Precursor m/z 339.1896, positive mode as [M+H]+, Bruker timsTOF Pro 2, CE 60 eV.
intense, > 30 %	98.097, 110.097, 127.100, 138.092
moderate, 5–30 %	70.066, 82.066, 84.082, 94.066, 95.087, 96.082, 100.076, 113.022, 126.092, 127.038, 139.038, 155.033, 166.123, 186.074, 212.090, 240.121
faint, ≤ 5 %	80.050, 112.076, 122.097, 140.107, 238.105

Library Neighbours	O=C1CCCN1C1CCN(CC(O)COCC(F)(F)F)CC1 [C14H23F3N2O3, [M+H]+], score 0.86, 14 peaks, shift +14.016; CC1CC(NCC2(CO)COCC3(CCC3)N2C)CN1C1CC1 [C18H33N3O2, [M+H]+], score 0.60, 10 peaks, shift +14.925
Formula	C15H25F3N2O3
Fragments	240.121 C10H17F3NO2+, 127.100 C7H13NO+, 113.022 C3H4F3O+, 110.097 C7H12N+, 98.097 C6H12N+, 96.082 C6H10N+, 84.082 C5H10N+, 82.066 C5H8N+
Diagnostic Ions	84.082 = tetrahydropyridinium (piperidine type)
Rdbe	3
Smiles	O=C1CCCCN1C1CCN(CC(O)COCC(F)(F)F)CC1
